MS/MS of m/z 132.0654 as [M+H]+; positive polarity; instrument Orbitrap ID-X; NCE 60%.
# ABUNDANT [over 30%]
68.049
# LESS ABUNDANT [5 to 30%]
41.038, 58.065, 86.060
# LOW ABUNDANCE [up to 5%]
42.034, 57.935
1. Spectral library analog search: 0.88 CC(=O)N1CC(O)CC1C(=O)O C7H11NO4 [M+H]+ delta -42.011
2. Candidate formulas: C5H9NO3 (-0.9 ppm)
3. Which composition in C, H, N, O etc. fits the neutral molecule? C5H9NO3
4. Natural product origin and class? Amino acids and Peptides; Small peptides; Aminoacids
5. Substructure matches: carboxylic acid; alcohol; secondary amine; pyrrolidine
6. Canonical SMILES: C1NC(C(=O)O)CC1O
7. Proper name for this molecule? L-Hydroxyproline
8. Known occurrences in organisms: Vicia faba, Caenorhabditis elegans, Homo sapiens
